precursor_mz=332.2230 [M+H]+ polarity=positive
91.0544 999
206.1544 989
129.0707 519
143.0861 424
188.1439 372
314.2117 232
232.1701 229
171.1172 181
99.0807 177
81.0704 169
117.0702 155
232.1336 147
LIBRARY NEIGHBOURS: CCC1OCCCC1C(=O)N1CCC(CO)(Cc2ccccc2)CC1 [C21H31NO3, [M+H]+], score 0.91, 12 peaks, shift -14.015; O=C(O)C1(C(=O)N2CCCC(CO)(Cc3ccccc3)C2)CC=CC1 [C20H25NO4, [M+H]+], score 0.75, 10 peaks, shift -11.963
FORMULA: C20H29NO3
NEUTRAL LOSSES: H2O (water) to 314.2117
SMILES: CC1OCCCC1C(=O)N1CCC(CO)(Cc2ccccc2)CC1
NAME: {4-benzyl-1-[(2S,3S)-2-methyloxane-3-carbonyl]piperidin-4-yl}methanol
INSTRUMENT: Bruker timsTOF Pro 2
COLLISION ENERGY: 40 eV
CCS: 178.2
